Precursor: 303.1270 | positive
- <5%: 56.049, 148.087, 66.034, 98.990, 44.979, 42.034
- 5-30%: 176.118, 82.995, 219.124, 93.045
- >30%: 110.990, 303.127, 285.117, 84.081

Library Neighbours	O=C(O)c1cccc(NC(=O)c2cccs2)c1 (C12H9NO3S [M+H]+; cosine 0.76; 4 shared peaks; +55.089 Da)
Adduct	[M+H]+
Formula	C15H18N4OS
Fragments	285.117 C15H17N4S+; 219.124 C11H15N4O+; 176.118 C10H14N3+; 110.990 C5H3OS+; 93.045 C5H5N2+; 84.081 C5H10N+; 82.995 C4H3S+; 56.049 C3H6N+
Smiles	O=C(NCc1nccc(N2CCCCC2)n1)c1cccs1
Instrument	Orbitrap ID-X, MSn scans merged into one pseudo-MS2
Collision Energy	merged NCE 20/40/45/60
